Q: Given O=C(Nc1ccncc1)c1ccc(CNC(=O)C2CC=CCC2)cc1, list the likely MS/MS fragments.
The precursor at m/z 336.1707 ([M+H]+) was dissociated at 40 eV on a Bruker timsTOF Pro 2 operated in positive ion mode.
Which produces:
strong (>30%): 134.0606 242.1181
medium (5-30%): 81.0706 96.0451 106.0659 132.0452
weak (<5%): 79.0549 105.0341
